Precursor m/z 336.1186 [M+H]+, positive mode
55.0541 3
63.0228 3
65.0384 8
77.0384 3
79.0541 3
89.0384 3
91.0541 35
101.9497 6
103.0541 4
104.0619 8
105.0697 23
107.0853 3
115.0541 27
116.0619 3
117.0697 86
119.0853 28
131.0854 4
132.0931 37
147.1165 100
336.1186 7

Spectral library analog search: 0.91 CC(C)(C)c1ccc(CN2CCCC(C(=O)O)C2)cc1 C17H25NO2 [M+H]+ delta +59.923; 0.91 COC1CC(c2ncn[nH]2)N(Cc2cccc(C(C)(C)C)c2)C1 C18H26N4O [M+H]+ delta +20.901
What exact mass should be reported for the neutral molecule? 335.1126
Possible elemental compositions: C12H21ClF3NO4 (+0.6 ppm), C13H17ClF3N5 (-3.4 ppm), C16H21N3OS2 (-3.8 ppm); 32 CHNOPSFCl formulas within 5 ppm
Predicted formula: C16H21N3OS2
Fragmentation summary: 147.1165 C11H15+; 132.0931 C10H12+; 119.0853 C9H11+; 117.0697 C9H9+; 91.0541 C7H7+
Detected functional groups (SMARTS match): amide, thioether, benzene ring
Identify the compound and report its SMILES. c1cc(C(C)(C)C)ccc1CSc1nnc(NC(=O)CC)s1
What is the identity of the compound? N-{5-[(4-tert-butylbenzyl)sulfanyl]-1,3,4-thiadiazol-2-yl}propanamide
Which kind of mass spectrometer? Orbitrap ID-X, MSn scans merged into one pseudo-MS2
Collision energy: NCE 20/30/40/60 merged
